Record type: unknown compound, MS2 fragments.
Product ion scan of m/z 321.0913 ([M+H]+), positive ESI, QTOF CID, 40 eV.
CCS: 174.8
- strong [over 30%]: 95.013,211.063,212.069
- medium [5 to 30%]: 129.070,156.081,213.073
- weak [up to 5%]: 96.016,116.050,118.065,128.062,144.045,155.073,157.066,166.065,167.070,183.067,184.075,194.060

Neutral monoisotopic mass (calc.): 320.0831
Deduce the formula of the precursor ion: C15H17N2O4S+
MS2 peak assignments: 211.063 C13H9NO2+, 184.075 C12H10NO+, 156.081 C11H10N+, 144.045 C9H6NO+, 95.013 C5H3O2+
Which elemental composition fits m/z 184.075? C12H10NO+
Molecular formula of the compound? C15H16N2O4S
Hydrogen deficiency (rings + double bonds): 9
Candidate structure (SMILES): CCNS(=O)(=O)c1ccc2c(c1)N(C(=O)c1ccco1)CC2
